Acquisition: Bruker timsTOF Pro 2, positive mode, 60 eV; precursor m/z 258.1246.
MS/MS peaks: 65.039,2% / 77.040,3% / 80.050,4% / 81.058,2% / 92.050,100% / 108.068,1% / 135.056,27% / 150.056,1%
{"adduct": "[M+H]+", "formula": "C14H15N3O2", "fragments": "135.056 C7H7N2O+; 92.050 C6H6N+; 80.050 C5H6N+", "smiles": "c1cc(C)nc(NC(=O)c2noc3c2CCCC3)c1", "name": "N-(6-methylpyridin-2-yl)-4,5,6,7-tetrahydro-1,2-benzoxazole-3-carboxamide"}
